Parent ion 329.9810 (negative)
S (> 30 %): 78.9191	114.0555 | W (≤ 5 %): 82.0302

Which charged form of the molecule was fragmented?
[M-H]-
Neutral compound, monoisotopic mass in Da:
330.9878
Molecular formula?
C12H14BrNO3S
Q: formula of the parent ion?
C12H13BrNO3S-
The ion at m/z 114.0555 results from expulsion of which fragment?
C7H5BrOS
Can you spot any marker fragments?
78.9191 = bromide
What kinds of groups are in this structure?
carboxylic acid; amide; pyrrolidine; thiophene; aryl bromide
Compound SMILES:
O=C(O)C1CCN(C(=O)CCc2cc(Br)cs2)C1
Which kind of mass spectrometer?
Bruker timsTOF Pro 2
Energy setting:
40 eV
CCS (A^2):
172.9
